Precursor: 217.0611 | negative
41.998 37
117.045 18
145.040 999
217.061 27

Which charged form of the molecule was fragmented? [M-H]-. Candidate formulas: C7H14F3O2P (+0.1 ppm), C6H11ClN6O (+0.4 ppm), C6H10F4N2O2 (+2.5 ppm), C9H12F2N2S (-2.5 ppm), C11H10N2O3 (-3.5 ppm); 7 CHNOPSFCl formulas within 5 ppm. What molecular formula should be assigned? C11H10N2O3. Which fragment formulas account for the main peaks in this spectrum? 145.040 C8H5N2O-, 41.998 CNO-. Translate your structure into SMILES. O=C(O)CCn1cnc2ccccc2c1=O. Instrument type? Orbitrap ID-X. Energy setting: NCE 15/20/60 merged.
